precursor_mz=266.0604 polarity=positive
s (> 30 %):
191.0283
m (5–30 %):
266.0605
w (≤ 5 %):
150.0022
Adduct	[M+H]+
Formula	C11H11N3O3S
Fragments	191.0283 C9H7N2OS+
Name	2-{[1-methyl-3-(thiophen-2-yl)-1H-pyrazol-4-yl]formamido}acetic acid
Smiles	Cn1cc(C(=O)NCC(=O)O)c(-c2cccs2)n1
Instrument	Bruker timsTOF Pro 2
Collision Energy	20 eV
Ccs	220.5
